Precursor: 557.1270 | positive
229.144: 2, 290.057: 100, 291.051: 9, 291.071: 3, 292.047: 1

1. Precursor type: [2M+Na]+
2. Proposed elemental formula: C11H13N3O3S
3. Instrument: Bruker timsTOF Pro 2
4. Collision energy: 20/40 eV combined
5. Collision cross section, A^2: 227.1
